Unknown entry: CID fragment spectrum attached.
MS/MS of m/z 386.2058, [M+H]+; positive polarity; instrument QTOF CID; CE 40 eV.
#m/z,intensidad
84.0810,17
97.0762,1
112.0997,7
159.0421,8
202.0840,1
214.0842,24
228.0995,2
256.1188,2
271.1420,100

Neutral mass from [M+H]+: 386.2058 - 1.0073 = 385.1985 Da.
Formula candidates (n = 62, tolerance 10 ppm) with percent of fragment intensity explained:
C19H26F3N3O2 +2.1 ppm, 100%
C17H23N9O2 +2.7 ppm, 100%
C21H27N3O4 -4.2 ppm, 100%
Coverage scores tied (C19H26F3N3O2, C17H23N9O2); formula set to C19H26F3N3O2 (+2.1 ppm, RDBE 7).
Fragment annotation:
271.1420 C14H18F3N2+, loss of C5H9NO2
214.0842 C11H11F3N+, loss of C8H16N2O2
159.0421 C8H6F3+, loss of C11H21N3O2
112.0997 C6H12N2+, loss of C13H15F3NO2
84.0810 C5H10N+, loss of C14H17F3N2O2
Pieces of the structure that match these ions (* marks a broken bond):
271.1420 *C(C)N1CCN(Cc2ccc(C(F)(F)F)cc2)CC1
159.0421 *Cc1ccc(C(F)(F)F)cc1
112.0997 *C(C)N1CCN(*)CC1
Structure: c1cc(C(F)(F)F)ccc1CN1CCN(C(C)C(=O)N2CCOCC2)CC1 (C19H26F3N3O2).
